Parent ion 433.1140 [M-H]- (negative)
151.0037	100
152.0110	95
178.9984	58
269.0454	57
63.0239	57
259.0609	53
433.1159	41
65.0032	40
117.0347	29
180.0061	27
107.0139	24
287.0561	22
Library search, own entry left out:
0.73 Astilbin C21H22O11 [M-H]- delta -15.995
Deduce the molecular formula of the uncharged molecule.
C21H22O10
Where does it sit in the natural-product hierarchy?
Shikimates and Phenylpropanoids; Flavonoids
Can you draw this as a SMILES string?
Oc1cc(O)c2c(c1)OC(c1ccc(O)cc1)C(OC1OC(C)C(O)C(O)C1O)C2=O
Which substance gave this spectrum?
Isoengeletin
Instrument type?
Orbitrap ID-X, MSn scans merged into one pseudo-MS2
CE:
merged NCE 20/30/40/60
